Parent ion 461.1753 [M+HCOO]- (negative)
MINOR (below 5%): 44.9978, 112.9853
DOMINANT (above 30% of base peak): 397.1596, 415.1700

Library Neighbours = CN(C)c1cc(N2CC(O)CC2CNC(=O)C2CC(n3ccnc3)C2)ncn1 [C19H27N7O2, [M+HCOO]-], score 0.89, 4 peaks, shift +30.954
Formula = C22H28N2O4S
Smiles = CCN(CC)S(=O)(=O)c1ccc(CNC(=O)C2(O)CCc3ccccc3C2)cc1
Instrument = Orbitrap ID-X
Collision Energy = 20% (normalized)
